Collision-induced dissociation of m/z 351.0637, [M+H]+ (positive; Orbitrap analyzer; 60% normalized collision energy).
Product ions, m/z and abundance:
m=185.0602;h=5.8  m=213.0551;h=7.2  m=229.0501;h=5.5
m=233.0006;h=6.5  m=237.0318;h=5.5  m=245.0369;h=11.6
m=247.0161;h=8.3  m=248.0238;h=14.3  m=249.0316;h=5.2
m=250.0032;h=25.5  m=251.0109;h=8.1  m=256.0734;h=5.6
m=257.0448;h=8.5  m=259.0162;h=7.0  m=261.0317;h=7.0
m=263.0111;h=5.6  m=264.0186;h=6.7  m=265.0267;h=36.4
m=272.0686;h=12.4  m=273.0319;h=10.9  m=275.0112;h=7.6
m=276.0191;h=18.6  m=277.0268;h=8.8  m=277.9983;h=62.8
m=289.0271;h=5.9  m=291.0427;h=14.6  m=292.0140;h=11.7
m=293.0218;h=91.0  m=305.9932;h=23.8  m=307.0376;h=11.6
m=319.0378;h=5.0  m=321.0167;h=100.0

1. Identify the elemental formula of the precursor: C17H16ClO6+
2. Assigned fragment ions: 321.0167 C15H10ClO6+; 293.0218 C14H10ClO5+; 277.9983 C13H7ClO5+; 265.0267 C13H10ClO4+; 250.0032 C12H7ClO4+
3. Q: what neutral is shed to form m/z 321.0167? C2H6
4. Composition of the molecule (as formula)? C17H15ClO6
5. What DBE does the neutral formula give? 10
6. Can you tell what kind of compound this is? Organoheterocyclic compounds / Benzofurans
7. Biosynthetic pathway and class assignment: Polyketides; Aromatic polyketides
8. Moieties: ketone, methoxy, benzene ring, aryl chloride
9. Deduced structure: COC1=CC(=O)C=C(C)C12Oc1c(Cl)c(OC)cc(OC)c1C2=O
10. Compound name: Dehydrogriseofulvin
11. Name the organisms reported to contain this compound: Penicillium concentricum
